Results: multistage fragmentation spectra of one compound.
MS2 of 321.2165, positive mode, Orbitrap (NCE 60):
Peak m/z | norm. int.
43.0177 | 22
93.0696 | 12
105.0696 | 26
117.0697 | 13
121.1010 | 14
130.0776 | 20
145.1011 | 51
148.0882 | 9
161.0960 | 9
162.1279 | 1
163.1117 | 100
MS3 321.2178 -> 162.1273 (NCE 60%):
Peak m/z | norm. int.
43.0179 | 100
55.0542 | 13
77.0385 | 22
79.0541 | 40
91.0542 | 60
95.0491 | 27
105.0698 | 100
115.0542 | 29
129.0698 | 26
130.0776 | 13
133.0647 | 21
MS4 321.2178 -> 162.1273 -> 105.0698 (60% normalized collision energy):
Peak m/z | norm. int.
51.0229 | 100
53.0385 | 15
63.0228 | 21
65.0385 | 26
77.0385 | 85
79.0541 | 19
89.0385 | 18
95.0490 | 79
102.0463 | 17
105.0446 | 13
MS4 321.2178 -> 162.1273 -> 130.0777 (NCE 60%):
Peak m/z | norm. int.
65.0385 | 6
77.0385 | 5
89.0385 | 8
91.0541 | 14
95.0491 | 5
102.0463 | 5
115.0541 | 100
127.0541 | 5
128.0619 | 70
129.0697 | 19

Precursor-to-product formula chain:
C18H29N2O3+ -(C7H13NO3)-> C11H16N+ -(C3H7N)-> C8H9+
C18H29N2O3+ -(C7H13NO3)-> C11H16N+ -(CH6N)-> C10H10+
{"adduct": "[M+H]+", "formula": "C18H28N2O3", "smiles": "C1CC(NC(=O)NC2CC(C)(C)Cc3oc(C)cc32)CCC1O"}
